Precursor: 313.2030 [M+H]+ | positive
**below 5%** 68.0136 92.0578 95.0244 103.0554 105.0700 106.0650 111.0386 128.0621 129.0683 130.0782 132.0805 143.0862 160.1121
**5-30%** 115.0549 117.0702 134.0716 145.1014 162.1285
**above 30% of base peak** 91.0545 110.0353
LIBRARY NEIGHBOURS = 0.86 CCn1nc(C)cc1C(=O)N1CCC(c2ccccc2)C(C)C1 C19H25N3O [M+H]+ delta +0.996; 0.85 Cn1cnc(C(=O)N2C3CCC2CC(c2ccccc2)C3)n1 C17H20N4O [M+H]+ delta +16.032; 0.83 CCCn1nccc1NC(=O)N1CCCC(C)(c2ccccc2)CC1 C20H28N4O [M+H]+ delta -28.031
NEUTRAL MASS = 312.1950
FORMULA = C18H24N4O
FRAGMENTS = 162.1285 C11H16N+; 145.1014 C11H13+; 134.0716 C7H8N3+; 128.0621 C10H8+; 117.0702 C9H9+; 115.0549 C9H7+; 110.0353 C4H4N3O+; 91.0545 C7H7+
RDBE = 9
GROUPS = amide; benzene ring; piperidine; pyrazole
SMILES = CC(C)n1ncc(C(=O)N2CCCC(c3ccccc3)C2)c1N
INSTRUMENT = Bruker timsTOF Pro 2
COLLISION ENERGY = 60 eV
CCS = 180.1
